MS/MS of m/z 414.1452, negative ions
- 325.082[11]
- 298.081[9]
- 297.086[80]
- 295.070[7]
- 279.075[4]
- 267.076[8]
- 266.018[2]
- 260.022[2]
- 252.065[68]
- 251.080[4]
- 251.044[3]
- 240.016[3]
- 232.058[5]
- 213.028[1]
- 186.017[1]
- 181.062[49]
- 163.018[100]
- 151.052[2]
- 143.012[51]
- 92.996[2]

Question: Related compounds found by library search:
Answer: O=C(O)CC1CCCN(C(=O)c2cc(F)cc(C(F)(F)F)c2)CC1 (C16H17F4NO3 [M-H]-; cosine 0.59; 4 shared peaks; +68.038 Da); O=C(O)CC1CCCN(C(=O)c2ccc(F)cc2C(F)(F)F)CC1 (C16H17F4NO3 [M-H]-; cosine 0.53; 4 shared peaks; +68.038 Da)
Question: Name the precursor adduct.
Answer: [M-H]-
Question: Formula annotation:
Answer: C19H21F4N3O3
Question: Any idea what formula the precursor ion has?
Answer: C19H20F4N3O3-
Question: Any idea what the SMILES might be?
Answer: FC(F)(F)c1ccc(F)c(C(=O)NC(c2nc(C(C)C)no2)C2CCOCC2)c1
Question: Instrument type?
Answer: Bruker timsTOF Pro 2
Question: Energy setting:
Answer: 40 eV
Question: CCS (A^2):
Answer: 199.1
